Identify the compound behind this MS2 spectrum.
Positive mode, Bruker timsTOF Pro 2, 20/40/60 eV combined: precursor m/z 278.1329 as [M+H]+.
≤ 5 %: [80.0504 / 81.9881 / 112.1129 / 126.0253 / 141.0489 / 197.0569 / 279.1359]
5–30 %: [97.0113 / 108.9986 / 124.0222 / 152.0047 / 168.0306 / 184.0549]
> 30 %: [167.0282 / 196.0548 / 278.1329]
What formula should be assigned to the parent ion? C14H20N3OS+
m/z 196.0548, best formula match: C8H10N3OS+
Identify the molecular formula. C14H19N3OS
Detected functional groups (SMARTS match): urea, thioether, pyridine, piperidine, pyrrolidine
Proposed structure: CSc1ccc(NC(=O)N2CC3C(C2)C3(C)C)nc1
